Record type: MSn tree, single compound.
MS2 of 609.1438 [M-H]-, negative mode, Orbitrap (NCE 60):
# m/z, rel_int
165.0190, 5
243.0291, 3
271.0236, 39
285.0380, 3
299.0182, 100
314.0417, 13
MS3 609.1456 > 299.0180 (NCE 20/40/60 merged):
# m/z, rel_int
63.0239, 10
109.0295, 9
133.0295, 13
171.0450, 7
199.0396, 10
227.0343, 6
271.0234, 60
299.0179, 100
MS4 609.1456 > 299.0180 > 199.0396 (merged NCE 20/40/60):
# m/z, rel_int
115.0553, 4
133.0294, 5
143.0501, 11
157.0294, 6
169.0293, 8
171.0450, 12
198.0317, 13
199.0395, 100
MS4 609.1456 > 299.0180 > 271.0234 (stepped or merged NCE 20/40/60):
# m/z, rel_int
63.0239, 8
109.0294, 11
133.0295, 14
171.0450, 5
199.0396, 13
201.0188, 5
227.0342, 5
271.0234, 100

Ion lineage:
C27H29O16- -(C12H22O9)-> C15H7O7- -(CO)-> C14H7O6-
{"formula": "C27H30O16", "smiles": "COc1cc(O)c2c(=O)c(OC3OC(CO)C(O)C(O)C3OC3OCC(O)C(O)C3O)c(-c3ccc(O)c(O)c3)oc2c1"}
